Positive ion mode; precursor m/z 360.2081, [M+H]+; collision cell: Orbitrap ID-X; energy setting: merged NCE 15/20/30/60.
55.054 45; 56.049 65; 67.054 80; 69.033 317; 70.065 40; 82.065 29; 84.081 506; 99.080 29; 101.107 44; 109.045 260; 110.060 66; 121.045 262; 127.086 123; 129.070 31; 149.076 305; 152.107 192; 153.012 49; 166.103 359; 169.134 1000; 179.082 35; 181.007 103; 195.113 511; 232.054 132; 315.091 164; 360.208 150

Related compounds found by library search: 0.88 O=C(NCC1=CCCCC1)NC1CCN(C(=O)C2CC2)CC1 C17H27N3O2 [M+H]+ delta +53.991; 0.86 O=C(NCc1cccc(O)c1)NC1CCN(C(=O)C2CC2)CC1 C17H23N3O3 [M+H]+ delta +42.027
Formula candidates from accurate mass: C20H26FN3O2 (-0.2 ppm), C12H28ClF2N7O (-1.0 ppm), C12H30FN5O4S (+1.6 ppm); 19 CHNOPSFCl formulas within 5 ppm
Molecular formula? C20H26FN3O2
Product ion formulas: 195.113 C10H15N2O2+, 169.134 C9H17N2O+, 166.103 C10H13FN+, 149.076 C10H10F+, 121.045 C8H6F+, 109.045 C7H6F+, 84.081 C5H10N+, 69.033 C4H5O+
Propose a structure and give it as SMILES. O=C(NCC1(c2ccc(F)cc2)CC1)NC1CCN(C(=O)C2CC2)CC1
